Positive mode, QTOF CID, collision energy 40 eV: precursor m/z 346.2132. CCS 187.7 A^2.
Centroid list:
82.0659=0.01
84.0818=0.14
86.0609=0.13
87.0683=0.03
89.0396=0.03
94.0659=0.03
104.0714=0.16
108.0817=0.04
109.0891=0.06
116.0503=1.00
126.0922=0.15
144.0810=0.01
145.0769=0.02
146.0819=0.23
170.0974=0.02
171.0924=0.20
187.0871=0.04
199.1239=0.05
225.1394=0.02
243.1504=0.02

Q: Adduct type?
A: [M+H]+
Q: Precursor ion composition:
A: C19H28N3O3+
Q: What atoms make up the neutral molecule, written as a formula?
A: C19H27N3O3
Q: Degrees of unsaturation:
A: 8
Q: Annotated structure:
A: CN(C)C(=O)COCC1CN(Cc2ccc(C#N)cc2)CC(C)(C)O1
